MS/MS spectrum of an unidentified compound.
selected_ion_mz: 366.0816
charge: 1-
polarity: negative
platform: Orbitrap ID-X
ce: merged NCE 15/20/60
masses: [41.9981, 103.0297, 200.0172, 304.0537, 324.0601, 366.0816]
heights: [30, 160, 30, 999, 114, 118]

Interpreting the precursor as [M-H]- gives M = 366.0816 + 1.0073, i.e. 367.0889 Da.
Elemental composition C18H14FN5OS (-3.9 ppm, RDBE 14), picked from 61 formulas within 5 ppm.
Fragment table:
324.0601 C17H11FN3OS-, loss of CH2N2
304.0537 C17H10N3OS-, loss of CH3FN2
200.0172 C11H6NOS-, loss of C7H7FN4
103.0297 C6H3N2-, loss of C12H10FN3OS
Substructures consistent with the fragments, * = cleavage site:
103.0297 *c1ccc(C#N)cn1
Identified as Atabecestat (C18H14FN5OS); SMILES: c1(C2(C)C=CSC(N)=N2)cc(NC(=O)c2ccc(C#N)cn2)ccc1F
